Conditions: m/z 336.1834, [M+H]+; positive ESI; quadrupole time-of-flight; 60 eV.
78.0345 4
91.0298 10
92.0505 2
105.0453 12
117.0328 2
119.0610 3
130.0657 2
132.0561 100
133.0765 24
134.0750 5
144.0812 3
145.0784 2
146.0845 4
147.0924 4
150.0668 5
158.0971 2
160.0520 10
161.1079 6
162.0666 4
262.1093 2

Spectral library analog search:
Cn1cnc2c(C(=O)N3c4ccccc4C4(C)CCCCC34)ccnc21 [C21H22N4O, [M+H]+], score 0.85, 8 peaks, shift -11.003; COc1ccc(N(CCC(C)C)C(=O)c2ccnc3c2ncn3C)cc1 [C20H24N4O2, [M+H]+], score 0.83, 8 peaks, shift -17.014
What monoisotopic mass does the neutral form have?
335.1746
Possible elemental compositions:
C11H23ClFN9 (+3.7 ppm), C14H27FN3O3P (-3.8 ppm), C19H21N5O (+4.5 ppm); 26 CHNOPSFCl formulas within 10 ppm
Identify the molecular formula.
C19H21N5O
Output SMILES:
CC1CCN(C)c2ccccc2N1C(=O)c1ccnc2c1ncn2C
